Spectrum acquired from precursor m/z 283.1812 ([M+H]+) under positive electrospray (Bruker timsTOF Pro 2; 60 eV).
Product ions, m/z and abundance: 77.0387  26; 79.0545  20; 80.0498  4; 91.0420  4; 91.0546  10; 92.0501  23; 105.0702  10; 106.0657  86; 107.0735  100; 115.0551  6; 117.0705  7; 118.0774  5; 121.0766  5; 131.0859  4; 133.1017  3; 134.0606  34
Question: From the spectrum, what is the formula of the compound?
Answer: C18H22N2O
Question: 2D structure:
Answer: Cc1cc(C)cc(CCNC(=O)Cc2ccc(C)nc2)c1
